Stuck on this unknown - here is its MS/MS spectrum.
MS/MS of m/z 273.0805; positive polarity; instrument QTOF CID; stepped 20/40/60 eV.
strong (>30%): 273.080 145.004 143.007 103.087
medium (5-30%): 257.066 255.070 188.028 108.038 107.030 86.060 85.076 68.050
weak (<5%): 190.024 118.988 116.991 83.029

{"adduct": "[M+H]+", "formula": "C12H14ClFN2O2", "smiles": "O=C(Cc1c(F)cccc1Cl)NC1CNCC1O"}
